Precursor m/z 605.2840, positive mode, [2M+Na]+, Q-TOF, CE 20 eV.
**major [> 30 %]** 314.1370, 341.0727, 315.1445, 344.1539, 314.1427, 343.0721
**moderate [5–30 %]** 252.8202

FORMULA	C16H21NO4
RDBE	7
